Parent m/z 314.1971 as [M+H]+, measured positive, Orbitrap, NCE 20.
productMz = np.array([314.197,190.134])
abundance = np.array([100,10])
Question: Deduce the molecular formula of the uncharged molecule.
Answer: C17H23N5O
Question: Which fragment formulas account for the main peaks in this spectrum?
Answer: 190.134 C11H16N3+
Question: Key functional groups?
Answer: tertiary amine, piperazine, pyrimidine
Question: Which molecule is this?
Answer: 2-cyclopropyl-4,5-dimethyl-6-{4-[(1,3-oxazol-4-yl)methyl]piperazin-1-yl}pyrimidine
Question: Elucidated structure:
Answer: Cc1nc(C2CC2)nc(N2CCN(Cc3cocn3)CC2)c1C
